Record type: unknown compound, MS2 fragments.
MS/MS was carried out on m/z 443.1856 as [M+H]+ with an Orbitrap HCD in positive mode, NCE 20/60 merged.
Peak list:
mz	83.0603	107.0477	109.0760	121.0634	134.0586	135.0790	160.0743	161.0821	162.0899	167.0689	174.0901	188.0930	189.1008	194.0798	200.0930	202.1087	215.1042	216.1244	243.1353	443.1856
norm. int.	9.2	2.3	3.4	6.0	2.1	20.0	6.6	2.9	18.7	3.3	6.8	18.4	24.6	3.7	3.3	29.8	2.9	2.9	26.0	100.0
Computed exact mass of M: 442.1787. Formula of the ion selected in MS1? C21H27N6O3S+. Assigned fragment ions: 243.1353 C12H15N6+; 202.1087 C10H12N5+; 189.1008 C9H11N5+. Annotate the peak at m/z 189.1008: C9H11N5+. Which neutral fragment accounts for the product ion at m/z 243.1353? C9H12O3S. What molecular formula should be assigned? C21H26N6O3S. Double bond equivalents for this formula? 12. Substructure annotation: methoxy, aniline nitrogen, sulfonamide, benzene ring, piperazine, imidazole, pyrimidine. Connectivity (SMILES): COc1cc(S(=O)(=O)N2CCN(c3cc(-n4ccnc4C)ncn3)CC2)c(C)cc1C.
